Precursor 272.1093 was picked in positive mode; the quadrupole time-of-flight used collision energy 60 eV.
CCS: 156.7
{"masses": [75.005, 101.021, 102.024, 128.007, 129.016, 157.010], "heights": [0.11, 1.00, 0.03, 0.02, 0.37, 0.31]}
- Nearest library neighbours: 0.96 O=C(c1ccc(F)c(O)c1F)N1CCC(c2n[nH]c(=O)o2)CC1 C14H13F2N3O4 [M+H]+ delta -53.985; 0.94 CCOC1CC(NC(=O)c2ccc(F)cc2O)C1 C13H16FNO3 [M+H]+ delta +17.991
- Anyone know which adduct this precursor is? [M+H]+
- Candidate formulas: C13H15F2NO3 (+0.1 ppm), C11H17F4NS (+0.9 ppm), C9H11F2N7O (+10.0 ppm); 24 CHNOPSFCl formulas within 10 ppm
- Which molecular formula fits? C13H15F2NO3
- Write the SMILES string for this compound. CC1CCOCCN1C(=O)c1cc(F)c(O)c(F)c1
- Name: 2,6-difluoro-4-(5-methyl-1,4-oxazepane-4-carbonyl)phenol
